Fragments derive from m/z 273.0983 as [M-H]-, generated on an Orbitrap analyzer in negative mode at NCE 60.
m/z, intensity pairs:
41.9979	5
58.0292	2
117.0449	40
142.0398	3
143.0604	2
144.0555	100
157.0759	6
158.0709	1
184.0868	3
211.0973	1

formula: C13H14N4O3
smiles: NC(=O)CCC(Nc1ncnc2ccccc12)C(=O)O
